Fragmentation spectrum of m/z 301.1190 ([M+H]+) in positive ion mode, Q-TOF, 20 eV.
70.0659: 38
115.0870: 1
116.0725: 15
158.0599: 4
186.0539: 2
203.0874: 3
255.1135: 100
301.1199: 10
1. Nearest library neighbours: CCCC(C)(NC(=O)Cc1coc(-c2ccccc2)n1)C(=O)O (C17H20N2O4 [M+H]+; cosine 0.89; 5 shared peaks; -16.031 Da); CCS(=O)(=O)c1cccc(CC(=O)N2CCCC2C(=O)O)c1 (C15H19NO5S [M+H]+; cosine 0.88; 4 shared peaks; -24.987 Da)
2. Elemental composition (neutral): C16H16N2O4
3. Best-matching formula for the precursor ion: C16H17N2O4+
4. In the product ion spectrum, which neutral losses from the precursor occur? CH2O2 (formic acid (or H2O + CO)) to 255.1135
5. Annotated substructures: carboxylic acid, amide, benzene ring, pyrrolidine
6. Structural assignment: O=C(O)C1CCCN1C(=O)Cc1cc(-c2ccccc2)on1
